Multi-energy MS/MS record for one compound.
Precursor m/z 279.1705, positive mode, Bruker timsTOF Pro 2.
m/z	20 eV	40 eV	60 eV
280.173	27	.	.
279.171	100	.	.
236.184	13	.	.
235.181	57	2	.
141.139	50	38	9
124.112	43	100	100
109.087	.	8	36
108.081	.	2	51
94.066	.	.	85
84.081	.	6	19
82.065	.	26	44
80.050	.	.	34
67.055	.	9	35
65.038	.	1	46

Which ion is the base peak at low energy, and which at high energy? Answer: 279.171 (C15H23N2O3+) and 124.112 (C8H14N+), respectively.
ADDUCT: [M+H]+
FRAGMENTS: 235.181 C14H23N2O+, 141.139 C8H17N2+, 124.112 C8H14N+, 109.087 C7H11N+, 108.081 C7H10N+, 94.066 C6H8N+, 84.081 C5H10N+, 82.065 C5H8N+
FORMULA: C15H22N2O3
SMILES: CC1CN(C2CC2)CC1NC(=O)C1(C(=O)O)CC=CC1
